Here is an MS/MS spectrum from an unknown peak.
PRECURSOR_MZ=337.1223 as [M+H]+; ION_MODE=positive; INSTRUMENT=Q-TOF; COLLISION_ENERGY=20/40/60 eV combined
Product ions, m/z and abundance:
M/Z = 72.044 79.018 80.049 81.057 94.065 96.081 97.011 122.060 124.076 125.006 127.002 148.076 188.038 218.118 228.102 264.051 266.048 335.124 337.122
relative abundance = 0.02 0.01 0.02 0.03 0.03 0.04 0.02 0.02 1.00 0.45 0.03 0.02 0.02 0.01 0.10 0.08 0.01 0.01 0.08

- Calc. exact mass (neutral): 336.1144
- What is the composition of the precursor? C16H21N2O4S+
- Major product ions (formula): 228.102 C14H14NO2+, 124.076 C7H10NO+, 96.081 C6H10N+, 81.057 C5H7N+
- Composition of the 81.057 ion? C5H7N+
- The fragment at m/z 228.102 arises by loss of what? C2H7NO2S
- Formula: C16H20N2O4S
- How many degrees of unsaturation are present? 8
- Functional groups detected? tertiary amine, sulfonamide, benzene ring, furan
- Structure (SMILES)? c12ccccc1OCCN(Cc1ccc(S(=O)(=O)N(C)C)o1)C2
